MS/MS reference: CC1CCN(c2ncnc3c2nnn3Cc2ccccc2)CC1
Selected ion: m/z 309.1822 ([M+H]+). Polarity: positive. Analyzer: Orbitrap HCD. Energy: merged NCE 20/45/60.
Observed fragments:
55.0539 2
56.0492 3
65.0382 3
84.0803 8
91.0538 100
195.1490 5
281.1762 4
309.1824 84
